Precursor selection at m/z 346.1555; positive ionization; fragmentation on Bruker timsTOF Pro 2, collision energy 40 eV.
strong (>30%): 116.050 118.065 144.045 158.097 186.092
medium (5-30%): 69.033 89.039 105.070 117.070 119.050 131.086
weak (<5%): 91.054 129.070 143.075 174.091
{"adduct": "[M+H]+", "formula": "C21H19N3O2", "groups": "amide, nitrile, benzene ring", "name": "5-cyano-2-methyl-N-{2-[2-(4-methylphenyl)-1,3-oxazol-4-yl]ethyl}benzamide", "smiles": "Cc1ccc(-c2nc(CCNC(=O)c3cc(C#N)ccc3C)co2)cc1"}
